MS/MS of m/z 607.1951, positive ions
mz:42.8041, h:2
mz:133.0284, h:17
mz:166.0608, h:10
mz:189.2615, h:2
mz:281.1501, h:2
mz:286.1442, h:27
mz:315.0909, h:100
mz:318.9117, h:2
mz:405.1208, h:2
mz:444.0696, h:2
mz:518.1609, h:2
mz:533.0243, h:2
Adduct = [2M+Na]+
Neutral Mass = 292.1023
Formula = C15H14F2N2O2
Precursor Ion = C30H28F4N4NaO4+
Name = N-[3-(difluoromethoxy)pyridin-2-yl]-2-(4-methylphenyl)acetamide
Smiles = Cc1ccc(CC(=O)Nc2ncccc2OC(F)F)cc1
Instrument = Bruker timsTOF Pro 2
Collision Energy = 60 eV
Ccs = 242.8
